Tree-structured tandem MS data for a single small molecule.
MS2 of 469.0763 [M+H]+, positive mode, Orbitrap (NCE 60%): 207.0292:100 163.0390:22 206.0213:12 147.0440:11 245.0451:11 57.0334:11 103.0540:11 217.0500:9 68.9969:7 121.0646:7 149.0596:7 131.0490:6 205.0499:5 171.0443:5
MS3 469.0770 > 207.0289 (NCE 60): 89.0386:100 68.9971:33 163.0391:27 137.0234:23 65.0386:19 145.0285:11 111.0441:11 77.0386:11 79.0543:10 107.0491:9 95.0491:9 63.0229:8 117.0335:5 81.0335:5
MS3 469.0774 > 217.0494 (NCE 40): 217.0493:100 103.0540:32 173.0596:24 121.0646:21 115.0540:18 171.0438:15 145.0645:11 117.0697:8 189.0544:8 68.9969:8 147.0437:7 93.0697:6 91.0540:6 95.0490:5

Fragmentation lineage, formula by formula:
C23H17O11+ -(C13H10O6)-> C10H7O5+
C23H17O11+ -(C11H8O7)-> C12H9O4+
Molecular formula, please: C23H16O11. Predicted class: Organoheterocyclic compounds > Benzopyrans > 1-benzopyrans. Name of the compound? cromolyn. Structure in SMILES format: O=C(O)c1cc(=O)c2c(OCC(O)COc3cccc4oc(C(=O)O)cc(=O)c34)cccc2o1.
